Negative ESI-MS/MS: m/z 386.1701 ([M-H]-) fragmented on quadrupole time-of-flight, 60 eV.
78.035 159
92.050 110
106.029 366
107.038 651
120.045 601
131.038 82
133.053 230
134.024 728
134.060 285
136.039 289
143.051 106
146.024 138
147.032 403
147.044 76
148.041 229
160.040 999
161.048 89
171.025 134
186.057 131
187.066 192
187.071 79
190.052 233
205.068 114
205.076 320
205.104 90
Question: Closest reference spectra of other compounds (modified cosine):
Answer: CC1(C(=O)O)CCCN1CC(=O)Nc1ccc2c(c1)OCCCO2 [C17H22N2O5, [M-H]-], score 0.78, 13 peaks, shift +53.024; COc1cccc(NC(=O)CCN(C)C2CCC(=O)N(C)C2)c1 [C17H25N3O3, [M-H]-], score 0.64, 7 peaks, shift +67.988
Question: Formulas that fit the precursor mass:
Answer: C18H24F3N3O3 (+1.0 ppm), C14H34N3O3PS2 (-1.4 ppm), C15H29Cl2F2N5 (+1.5 ppm), C16H21N9O3 (+1.7 ppm); 79 CHNOPSFCl formulas within 10 ppm
Question: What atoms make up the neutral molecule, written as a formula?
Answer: C18H24F3N3O3
Question: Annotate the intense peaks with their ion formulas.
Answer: 160.040 C9H6NO2-, 147.032 C8H5NO2-, 136.039 C7H6NO2-, 134.060 C8H8NO-, 134.024 C7H4NO2-, 120.045 C7H6NO-, 107.038 C6H5NO-, 106.029 C6H4NO-
Question: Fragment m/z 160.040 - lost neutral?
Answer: C9H17F3N2O
Question: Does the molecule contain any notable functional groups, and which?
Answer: amide; tertiary amine; benzene ring; trifluoromethyl
Question: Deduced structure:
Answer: O=C(CN1CCCN(CC(F)(F)F)CC1)Nc1ccc2c(c1)OCCCO2
Question: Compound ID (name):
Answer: N-(3,4-dihydro-2H-1,5-benzodioxepin-7-yl)-2-[4-(2,2,2-trifluoroethyl)-1,4-diazepan-1-yl]acetamide
